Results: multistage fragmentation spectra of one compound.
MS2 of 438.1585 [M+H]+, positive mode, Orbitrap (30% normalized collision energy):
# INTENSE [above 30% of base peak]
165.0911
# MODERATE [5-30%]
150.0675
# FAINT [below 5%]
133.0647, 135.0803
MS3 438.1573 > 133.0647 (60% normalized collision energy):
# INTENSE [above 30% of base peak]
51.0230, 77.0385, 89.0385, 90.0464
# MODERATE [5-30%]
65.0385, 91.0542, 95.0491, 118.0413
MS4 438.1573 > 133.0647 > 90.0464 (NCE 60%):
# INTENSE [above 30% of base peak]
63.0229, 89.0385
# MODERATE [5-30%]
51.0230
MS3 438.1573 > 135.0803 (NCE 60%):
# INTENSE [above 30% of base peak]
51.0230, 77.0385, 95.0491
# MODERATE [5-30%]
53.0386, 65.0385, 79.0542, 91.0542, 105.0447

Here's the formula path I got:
C22H21FN5O4+ -(C13H12FN5O3)-> C9H9O+ -(C2H3O)-> C7H6+
C22H21FN5O4+ -(C13H10FN5O3)-> C9H11O+
{"formula": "C22H20FN5O4", "smiles": "COc1ccc(CCNc2ncc3c(=O)n(-c4cccc(F)c4)c(=O)[nH]c3n2)cc1OC"}
